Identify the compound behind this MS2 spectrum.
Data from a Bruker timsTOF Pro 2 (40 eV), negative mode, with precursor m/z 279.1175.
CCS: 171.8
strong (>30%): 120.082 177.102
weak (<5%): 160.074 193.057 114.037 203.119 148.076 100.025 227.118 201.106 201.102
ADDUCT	[M-H]-
FORMULA	C14H20N2O2S
SMILES	CCc1cccc(NC(=O)CN2CCS(=O)CC2)c1
